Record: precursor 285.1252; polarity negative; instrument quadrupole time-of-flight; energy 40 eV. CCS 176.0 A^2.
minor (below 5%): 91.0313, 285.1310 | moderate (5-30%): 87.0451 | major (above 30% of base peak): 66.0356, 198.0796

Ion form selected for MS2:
[M-H]-
Which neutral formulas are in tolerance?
C16H18N2O3 (+2.6 ppm), C14H20F2N2S (+3.3 ppm), C14H15FN6 (-6.1 ppm); 30 CHNOPSFCl formulas within 10 ppm
Elemental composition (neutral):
C16H18N2O3
So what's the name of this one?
methyl 2-methyl-3-[4-(1H-pyrrole-2-amido)phenyl]propanoate
Structure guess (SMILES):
c1(CC(C)C(=O)OC)ccc(NC(=O)c2ccc[nH]2)cc1
